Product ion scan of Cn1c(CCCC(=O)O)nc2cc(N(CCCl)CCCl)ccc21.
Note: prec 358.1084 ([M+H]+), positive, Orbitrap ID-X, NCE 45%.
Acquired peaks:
228.113   100 C13H14N3O+, 340.098   99 C16H20Cl2N3O+, 304.121   87 C16H19ClN3O+, 285.079   38, 246.124   31 C13H16N3O2+, 240.113   24 C14H14N3O+, 242.129   20 C14H16N3O+, 200.118   20 C12H14N3+, 276.126   18 C15H19ClN3+, 241.121   18, 276.090   17 C14H15ClN3O+, 236.095   15 C12H15ClN3+, 358.108   12 C16H22Cl2N3O2+, 322.132   11 C16H21ClN3O2+, 268.144   11 C16H18N3O+, 312.103   10 C15H20Cl2N3+
